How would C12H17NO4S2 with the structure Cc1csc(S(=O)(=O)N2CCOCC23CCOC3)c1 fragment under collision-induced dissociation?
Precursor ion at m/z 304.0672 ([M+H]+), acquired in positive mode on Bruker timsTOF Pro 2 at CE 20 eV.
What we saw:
204.0155:100[C7H10NO2S2+] 83.0501:65[C5H7O+] 160.9735:48[C5H5O2S2+] 234.0263:6[C8H12NO3S2+] 304.0681:6[C12H18NO4S2+] 126.0923:5[C7H12NO+] 111.0273:3 276.0362:2[C10H14NO4S2+] 178.0180:2[C5H8NO4S+] 98.0610:2[C5H8NO+] 113.0065:2
